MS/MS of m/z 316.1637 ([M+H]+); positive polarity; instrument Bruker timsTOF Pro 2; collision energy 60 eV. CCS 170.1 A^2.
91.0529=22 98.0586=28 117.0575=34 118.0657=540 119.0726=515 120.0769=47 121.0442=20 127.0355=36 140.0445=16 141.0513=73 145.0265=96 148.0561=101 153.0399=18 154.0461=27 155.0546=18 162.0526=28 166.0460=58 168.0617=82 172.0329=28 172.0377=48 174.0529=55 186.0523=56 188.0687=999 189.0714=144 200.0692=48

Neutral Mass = 315.1558
Formula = C15H20F3N3O
Rdbe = 6
Smiles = CCC(N)C(=O)N1CCN(c2ccc(C(F)(F)F)cc2)CC1
